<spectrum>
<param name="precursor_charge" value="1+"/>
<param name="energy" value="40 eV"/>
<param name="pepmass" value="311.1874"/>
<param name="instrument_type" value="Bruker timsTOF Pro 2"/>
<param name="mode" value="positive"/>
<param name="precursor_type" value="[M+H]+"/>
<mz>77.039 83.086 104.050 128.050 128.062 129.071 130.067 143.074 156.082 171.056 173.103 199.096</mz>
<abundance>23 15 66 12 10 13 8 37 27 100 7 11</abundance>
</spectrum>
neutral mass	310.1794
precursor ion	C18H23N4O+
formula	C18H22N4O
groups	amide; benzene ring
smiles	C=C(C)C(C)(C)C(=O)N1CCc2c(nnn2-c2ccccc2)C1
